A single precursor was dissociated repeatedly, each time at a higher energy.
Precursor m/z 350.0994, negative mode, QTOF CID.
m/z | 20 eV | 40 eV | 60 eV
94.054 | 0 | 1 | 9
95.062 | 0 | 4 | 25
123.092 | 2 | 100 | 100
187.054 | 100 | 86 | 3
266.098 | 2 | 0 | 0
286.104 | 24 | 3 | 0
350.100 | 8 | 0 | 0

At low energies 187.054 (C7H11N2O2S-) dominates the spectrum; 123.092 (C7H11N2-) does so at high energies.
Q: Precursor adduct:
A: [M-H]-
Q: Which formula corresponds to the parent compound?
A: C13H19F2N3O4S
Q: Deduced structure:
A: CCn1nc(C)c(S(=O)(=O)N2CCC(C(=O)O)C(F)(F)C2)c1C
